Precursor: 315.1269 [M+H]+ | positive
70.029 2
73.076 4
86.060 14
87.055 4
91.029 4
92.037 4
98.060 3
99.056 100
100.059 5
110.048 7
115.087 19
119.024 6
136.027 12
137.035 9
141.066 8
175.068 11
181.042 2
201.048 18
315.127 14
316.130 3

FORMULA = C13H16F2N4O3
SMILES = O=C1CCN(C(=O)Nc2cccnc2OCC(F)F)CCN1
INSTRUMENT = Bruker timsTOF Pro 2
COLLISION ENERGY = 20/40/60 eV combined
CCS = 163.7
